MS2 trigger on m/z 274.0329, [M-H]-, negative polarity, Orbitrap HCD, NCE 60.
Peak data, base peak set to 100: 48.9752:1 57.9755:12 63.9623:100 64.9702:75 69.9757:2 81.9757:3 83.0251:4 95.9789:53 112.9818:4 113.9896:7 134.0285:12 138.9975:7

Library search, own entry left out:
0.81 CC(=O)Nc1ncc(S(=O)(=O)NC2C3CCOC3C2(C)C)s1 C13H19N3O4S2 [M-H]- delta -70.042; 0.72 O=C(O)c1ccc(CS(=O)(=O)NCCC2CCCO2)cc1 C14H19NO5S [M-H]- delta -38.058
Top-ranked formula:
C9H13N3O3S2
What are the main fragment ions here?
134.0285 C4H8NO2S-, 95.9789 C3N2S-, 64.9702 HO2S-, 63.9623 O2S-, 57.9755 CNS-
Structure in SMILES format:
CC(=O)Nc1ncc(S(=O)(=O)NCC2CC2)s1
